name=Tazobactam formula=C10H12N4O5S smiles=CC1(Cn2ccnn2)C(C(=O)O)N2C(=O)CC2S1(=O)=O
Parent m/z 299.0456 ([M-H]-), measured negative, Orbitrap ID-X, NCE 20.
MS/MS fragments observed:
68.0251 ... 62 = C2H2N3-;
72.9750 ... 2 = C2HOS-;
90.9856 ... 4 = C2H3O2S-;
94.0660 ... 2;
120.0452 ... 5 = C7H6NO-;
138.0556 ... 100 = C7H8NO2-;
207.0881 ... 13 = C9H11N4O2-;
255.0550 ... 7 = C9H11N4O3S-
